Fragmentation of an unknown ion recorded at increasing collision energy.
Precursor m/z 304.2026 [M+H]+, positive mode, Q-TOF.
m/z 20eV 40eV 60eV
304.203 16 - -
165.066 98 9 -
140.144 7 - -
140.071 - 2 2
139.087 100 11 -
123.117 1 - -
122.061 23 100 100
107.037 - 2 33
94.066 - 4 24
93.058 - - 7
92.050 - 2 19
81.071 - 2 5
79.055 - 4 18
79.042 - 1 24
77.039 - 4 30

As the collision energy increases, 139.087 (C7H11N2O+) gives way to 122.061 (C7H8NO+) as the dominant ion.
{"fragments": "165.066 C8H9N2O2+; 139.087 C7H11N2O+; 122.061 C7H8NO+; 107.037 C6H5NO+; 94.066 C6H8N+; 92.050 C6H6N+; 79.055 C6H7+; 79.042 C5H5N+", "formula": "C17H25N3O2", "smiles": "COc1cccc(CNC(=O)NC2CC2C2CCCCC2)n1", "name": "3-[(1R,2S)-2-cyclohexylcyclopropyl]-1-[(6-methoxypyridin-2-yl)methyl]urea"}
